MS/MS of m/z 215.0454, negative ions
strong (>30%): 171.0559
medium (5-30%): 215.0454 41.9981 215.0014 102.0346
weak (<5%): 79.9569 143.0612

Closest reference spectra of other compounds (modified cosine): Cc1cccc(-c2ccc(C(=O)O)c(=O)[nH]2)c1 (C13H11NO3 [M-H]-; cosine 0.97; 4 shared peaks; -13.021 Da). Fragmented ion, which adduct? [M-H]-. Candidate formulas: C7H12F3O2P (-0.1 ppm), C6H9ClN6O (+0.2 ppm), C6H8F4N2O2 (+2.2 ppm), C11H8N2O3 (-3.8 ppm), C11H11ClF2 (+4.4 ppm); 7 CHNOPSFCl formulas within 5 ppm. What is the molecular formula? C11H8N2O3. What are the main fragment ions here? 171.0559 C10H7N2O-; 143.0612 C9H7N2-; 41.9981 CNO-. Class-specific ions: 41.9981 = cyanate. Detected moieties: carboxylic acid; pyridine. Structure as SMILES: O=C(O)c1ccc(-c2ccccn2)[nH]c1=O. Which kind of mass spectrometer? Orbitrap ID-X. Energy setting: NCE 20/30/60 merged.
